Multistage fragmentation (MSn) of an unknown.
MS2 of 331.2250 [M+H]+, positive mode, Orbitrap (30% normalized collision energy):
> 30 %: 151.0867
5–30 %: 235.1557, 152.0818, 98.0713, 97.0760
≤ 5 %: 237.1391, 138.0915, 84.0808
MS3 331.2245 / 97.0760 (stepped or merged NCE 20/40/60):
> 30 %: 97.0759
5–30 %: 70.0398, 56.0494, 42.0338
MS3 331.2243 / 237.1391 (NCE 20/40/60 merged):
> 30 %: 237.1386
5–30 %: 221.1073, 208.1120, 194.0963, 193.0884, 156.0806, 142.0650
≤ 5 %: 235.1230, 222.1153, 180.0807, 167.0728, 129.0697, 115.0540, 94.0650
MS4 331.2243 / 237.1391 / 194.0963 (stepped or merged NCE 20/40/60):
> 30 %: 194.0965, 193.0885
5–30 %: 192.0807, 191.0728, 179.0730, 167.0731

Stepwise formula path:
C17H27N6O+, minus C12H18N4O gives C5H9N2+
Empirical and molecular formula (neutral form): C17H26N6O
So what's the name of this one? 3-(3,5-DIMETHYL-1H-PYRAZOL-1-YL)-1-[2-(4-ETHYL-4H-1,2,4-TRIAZOL-3-YL)PIPERIDIN-1-YL]PROPAN-1-ONE
Structure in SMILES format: CCn1cnnc1C1CCCCN1C(=O)CCn1nc(C)cc1C
